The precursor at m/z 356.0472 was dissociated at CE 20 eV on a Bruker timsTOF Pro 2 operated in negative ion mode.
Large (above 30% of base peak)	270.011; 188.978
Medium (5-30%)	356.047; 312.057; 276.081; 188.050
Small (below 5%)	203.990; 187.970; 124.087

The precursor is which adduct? [M-H]-. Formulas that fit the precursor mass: C12H9F6N3O3 (-0.9 ppm), C14H16ClN3O4S (-1.5 ppm), C9H16ClF4N3O3S (+2.2 ppm), C10H9ClF5N7 (+4.7 ppm); 127 CHNOPSFCl formulas within 10 ppm. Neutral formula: C14H16ClN3O4S. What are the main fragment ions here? 312.057 C13H15ClN3O2S-, 276.081 C13H14N3O2S-, 270.011 C10H9ClN3O2S-, 188.978 C7H6ClO2S-, 188.050 C6H10N3O2S-. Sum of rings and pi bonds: 8. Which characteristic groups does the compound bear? carboxylic acid, sulfonamide, benzene ring, pyrazole, aryl chloride. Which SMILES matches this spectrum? Cc1c(Cl)cc(S(=O)(=O)Nc2ccn(C(C)C)n2)cc1C(=O)O. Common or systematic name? 3-chloro-2-methyl-5-{[1-(propan-2-yl)-1H-pyrazol-3-yl]sulfamoyl}benzoic acid.
